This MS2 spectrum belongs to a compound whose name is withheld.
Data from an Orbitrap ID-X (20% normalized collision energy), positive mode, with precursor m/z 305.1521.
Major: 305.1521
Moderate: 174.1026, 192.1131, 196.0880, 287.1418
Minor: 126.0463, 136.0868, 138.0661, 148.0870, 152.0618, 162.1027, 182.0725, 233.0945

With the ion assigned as [M+H]+, the free molecule has mass 305.1521 - 1.0073 = 304.1448.
Q: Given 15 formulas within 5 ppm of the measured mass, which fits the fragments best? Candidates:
C14H17FN6O +0.1 ppm, 100%
C16H21ClN4 -2.1 ppm, 76%
C13H24N2O4S -2.8 ppm, 38%
C11H18F2N6O2 -3.6 ppm, 74%
C21H20O2 -5.0 ppm, 45%
Under C14H17FN6O, m/z 287.1418 reads as C14H16FN6+; under C16H21ClN4 it has no valid formula.
The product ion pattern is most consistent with C14H17FN6O (mass error +0.1 ppm, RDBE 9).
Diagnostic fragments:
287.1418 C14H16FN6+, loss of water (H2O)
196.0880 C9H11FN3O+, loss of C5H7N3
192.1131 C10H14N3O+, loss of C4H4FN3
174.1026 C10H12N3+, loss of C4H6FN3O
138.0661 C6H8N3O+, loss of C8H10FN3
Structural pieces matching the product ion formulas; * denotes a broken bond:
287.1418 *C(CCC(*)c1nc(C2CC2)n[nH]1)CNc1ncc(F)cn1
196.0880 *C1CCC(CNc2ncc(F)cn2)O1
192.1131 *CC1CCC(c2nc(C3CC3)n[nH]2)O1
Structure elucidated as Fc1cnc(NCC2CCC(c3nc(C4CC4)n[nH]3)O2)nc1; its formula is C14H17FN6O.
